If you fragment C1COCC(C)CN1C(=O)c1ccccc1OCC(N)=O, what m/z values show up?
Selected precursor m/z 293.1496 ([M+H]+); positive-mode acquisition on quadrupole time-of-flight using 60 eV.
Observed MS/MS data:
strong (>30%): 93.0341 121.0289
medium (5-30%): 65.0393
